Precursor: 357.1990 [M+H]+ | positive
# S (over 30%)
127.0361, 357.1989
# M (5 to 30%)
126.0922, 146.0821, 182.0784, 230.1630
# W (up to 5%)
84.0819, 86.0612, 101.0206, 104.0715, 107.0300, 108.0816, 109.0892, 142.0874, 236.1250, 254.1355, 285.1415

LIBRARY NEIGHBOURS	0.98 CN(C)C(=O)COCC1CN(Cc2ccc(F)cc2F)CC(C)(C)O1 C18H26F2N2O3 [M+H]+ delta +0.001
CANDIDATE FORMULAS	C18H26F2N2O3 (+1.6 ppm), C12H27F2N6O2P (+4.5 ppm), C16H28N4O3S (+9.9 ppm); 49 CHNOPSFCl formulas within 10 ppm
FORMULA	C18H26F2N2O3
FRAGMENTS	230.1630 C11H22N2O3+, 182.0784 C10H10F2N+, 127.0361 C7H5F2+
SMILES	CN(C)C(=O)COCC1CN(Cc2ccc(F)c(F)c2)CC(C)(C)O1
NAME	2-({4-[(3,4-difluorophenyl)methyl]-6,6-dimethylmorpholin-2-yl}methoxy)-N,N-dimethylacetamide
INSTRUMENT	Bruker timsTOF Pro 2
COLLISION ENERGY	20/40/60 eV combined
CCS	182.9
